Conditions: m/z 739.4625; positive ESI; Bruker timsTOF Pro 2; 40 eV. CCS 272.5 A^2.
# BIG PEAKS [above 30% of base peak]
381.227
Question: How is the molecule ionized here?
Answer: [2M+Na]+
Question: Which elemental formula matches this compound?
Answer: C20H30N4O2
